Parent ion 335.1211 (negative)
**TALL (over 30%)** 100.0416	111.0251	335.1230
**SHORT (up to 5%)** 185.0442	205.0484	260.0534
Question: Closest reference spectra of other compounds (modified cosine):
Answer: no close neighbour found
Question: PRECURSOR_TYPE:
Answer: [M-H]-
Question: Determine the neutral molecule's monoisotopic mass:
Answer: 336.1285
Question: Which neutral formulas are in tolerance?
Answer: C15H20F4N2S (+0.1 ppm), C17H18F2N2O3 (-0.5 ppm), C13H22F5O2P (+1.8 ppm), C16H26Cl2O3 (+7.4 ppm), C11H21ClN6O4 (-8.6 ppm); 64 CHNOPSFCl formulas within 10 ppm
Question: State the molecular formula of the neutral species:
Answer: C17H18F2N2O3
Question: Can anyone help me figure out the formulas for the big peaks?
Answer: 205.0484 C12H7F2O-, 111.0251 C6H4FO-, 100.0416 C4H6NO2-
Question: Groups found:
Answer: alcohol; urea; benzene ring; aryl fluoride
Question: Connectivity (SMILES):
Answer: CC(CO)NC(=O)NCc1ccc(Oc2ccccc2F)c(F)c1
Question: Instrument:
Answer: Bruker timsTOF Pro 2
Question: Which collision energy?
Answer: stepped 20/40/60 eV
Question: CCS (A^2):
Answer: 181.9
